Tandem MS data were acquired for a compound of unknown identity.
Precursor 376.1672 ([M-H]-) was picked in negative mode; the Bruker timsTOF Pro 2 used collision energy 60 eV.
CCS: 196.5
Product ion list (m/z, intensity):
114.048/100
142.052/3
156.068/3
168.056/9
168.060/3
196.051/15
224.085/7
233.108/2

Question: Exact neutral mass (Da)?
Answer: 377.1739
Question: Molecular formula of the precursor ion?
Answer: C22H22N3O3-
Question: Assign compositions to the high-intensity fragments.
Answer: 224.085 C13H10N3O-, 168.056 C10H6N3-, 142.052 C6H8NO3-
Question: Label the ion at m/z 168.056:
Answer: C10H6N3-
Question: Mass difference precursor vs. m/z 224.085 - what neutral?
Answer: C9H12O2
Question: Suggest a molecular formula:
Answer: C22H23N3O3
Question: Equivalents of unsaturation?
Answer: 13
Question: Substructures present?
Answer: carboxylic acid; secondary amine; benzene ring; pyrazole
Question: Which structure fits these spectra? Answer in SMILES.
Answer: C1OCC1(CNCc1cn(Cc2ccccc2)nc1-c1ccccc1)C(=O)O
